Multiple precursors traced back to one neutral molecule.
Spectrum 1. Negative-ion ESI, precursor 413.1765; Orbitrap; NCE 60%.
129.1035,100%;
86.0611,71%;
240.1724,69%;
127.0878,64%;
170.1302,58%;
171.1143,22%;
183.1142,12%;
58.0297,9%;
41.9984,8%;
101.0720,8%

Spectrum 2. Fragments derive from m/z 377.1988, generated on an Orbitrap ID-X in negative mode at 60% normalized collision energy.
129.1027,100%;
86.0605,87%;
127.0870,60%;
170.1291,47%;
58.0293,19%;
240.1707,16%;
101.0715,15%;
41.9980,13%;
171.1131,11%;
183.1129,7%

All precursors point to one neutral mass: 378.2071 from 413.1765 as [M+Cl]-; 378.2061 from 377.1988 as [M-H]-.
{"formula": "C19H27FN4O3", "fragments": "from the [M-H]- precursor, 170.1291 C8H16N3O-; 129.1027 C6H13N2O-; 127.0870 C6H11N2O-; 86.0605 C4H8NO-; 58.0293 C2H4NO-", "smiles": "CC(C)C(=O)NCCNC(=O)C1CCCN(C(=O)Nc2ccccc2F)C1"}
